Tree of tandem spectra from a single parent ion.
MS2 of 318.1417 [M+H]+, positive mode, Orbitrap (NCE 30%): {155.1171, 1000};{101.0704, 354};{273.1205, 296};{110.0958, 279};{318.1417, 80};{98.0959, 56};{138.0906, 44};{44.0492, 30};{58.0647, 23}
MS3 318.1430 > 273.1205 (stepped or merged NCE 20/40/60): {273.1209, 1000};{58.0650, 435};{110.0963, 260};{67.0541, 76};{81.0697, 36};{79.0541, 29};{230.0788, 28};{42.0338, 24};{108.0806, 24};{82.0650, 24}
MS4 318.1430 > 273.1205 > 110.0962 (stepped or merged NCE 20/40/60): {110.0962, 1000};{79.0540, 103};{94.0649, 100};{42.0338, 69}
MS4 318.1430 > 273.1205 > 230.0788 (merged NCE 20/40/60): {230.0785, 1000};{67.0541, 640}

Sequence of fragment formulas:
C14H19F3N3O2+ -(CH3NO)-> C13H16F3N2O+ -(C6H4F3NO)-> C7H12N+
C14H19F3N3O2+ -(CH3NO)-> C13H16F3N2O+ -(C2H5N)-> C11H11F3NO+
1. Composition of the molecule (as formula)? C14H18F3N3O2
2. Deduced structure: NC(=O)CN1CCCC(COc2ncccc2C(F)(F)F)C1
